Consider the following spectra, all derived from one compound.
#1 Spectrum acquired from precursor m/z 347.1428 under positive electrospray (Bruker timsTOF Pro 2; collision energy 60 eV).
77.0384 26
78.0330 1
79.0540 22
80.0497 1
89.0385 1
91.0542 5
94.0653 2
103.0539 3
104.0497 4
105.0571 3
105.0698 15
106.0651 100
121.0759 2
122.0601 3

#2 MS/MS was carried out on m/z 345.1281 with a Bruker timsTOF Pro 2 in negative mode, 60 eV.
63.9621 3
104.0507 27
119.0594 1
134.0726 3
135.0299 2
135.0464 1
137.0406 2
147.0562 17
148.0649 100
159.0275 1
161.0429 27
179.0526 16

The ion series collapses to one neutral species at 346.1355 from 347.1428 as [M+H]+; 346.1354 from 345.1281 as [M-H]-.
{"formula": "C18H22N2O3S", "fragments": "from the [M+H]+ precursor, 106.0651 C7H8N+; 105.0698 C8H9+; 91.0542 C7H7+; 79.0540 C6H7+; 77.0384 C6H5+", "smiles": "c1cc(CC)c(S(=O)(=O)Nc2ccc(CC(N)=O)cc2)c(CC)c1"}
